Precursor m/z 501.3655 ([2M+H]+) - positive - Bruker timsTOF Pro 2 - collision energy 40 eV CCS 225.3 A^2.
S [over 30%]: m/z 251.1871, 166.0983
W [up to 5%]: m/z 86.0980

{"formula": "C13H22N4O", "fragments": "251.1871 C13H23N4O+, 166.0983 C8H12N3O+", "name": "3-cyclopropyl-3-ethyl-1-(1-ethyl-3,5-dimethyl-1H-pyrazol-4-yl)urea", "smiles": "Cc1c(NC(=O)N(CC)C2CC2)c(C)nn1CC"}
